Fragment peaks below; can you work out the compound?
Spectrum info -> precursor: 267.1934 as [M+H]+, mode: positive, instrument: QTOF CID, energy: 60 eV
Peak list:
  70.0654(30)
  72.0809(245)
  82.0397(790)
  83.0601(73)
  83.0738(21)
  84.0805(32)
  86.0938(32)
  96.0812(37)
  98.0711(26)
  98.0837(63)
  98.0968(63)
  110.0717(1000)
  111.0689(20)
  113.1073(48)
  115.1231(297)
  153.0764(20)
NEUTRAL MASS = 266.1855
PRECURSOR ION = C12H23N6O+
FRAGMENTS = 115.1231 C6H15N2+, 110.0717 C5H8N3+, 82.0397 C3H4N3+
FORMULA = C12H22N6O
RDBE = 5
GROUPS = tertiary amine, urea, piperazine
SMILES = CCn1cnnc1CNC(=O)N1CCN(C)CC1C
